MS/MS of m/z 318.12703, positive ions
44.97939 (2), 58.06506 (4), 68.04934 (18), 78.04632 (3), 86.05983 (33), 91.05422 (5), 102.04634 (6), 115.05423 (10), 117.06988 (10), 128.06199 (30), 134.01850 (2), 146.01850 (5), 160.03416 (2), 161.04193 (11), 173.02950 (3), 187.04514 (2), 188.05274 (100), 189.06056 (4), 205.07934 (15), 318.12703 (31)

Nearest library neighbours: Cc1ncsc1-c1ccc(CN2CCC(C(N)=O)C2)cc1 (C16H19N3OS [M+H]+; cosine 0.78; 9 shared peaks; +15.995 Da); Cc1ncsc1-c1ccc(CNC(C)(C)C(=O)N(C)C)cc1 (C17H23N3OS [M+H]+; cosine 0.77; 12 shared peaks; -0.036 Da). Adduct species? [M+H]+. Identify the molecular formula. C16H19N3O2S. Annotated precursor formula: C16H20N3O2S+. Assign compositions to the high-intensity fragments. 205.07934 C11H13N2S+, 189.06056 C11H11NS+, 188.05274 C11H10NS+, 91.05422 C7H7+, 86.05983 C4H8NO+, 78.04632 C6H6+, 68.04934 C4H6N+, 58.06506 C3H8N+. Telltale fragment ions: 91.05422 = benzyl/tropylium. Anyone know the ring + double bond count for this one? 9. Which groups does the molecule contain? amide, alcohol, secondary amine, benzene ring, pyrrolidine, thiazole. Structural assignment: Cc1ncsc1-c1ccc(CNC(=O)C2CC(O)CN2)cc1. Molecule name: (2S,4R)-4-hydroxy-N-(4-(4-methylthiazol-5-yl)benzyl)pyrrolidine-2-carboxamide. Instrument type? Orbitrap ID-X, MSn scans merged into one pseudo-MS2. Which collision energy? merged NCE 20/30/40/60.
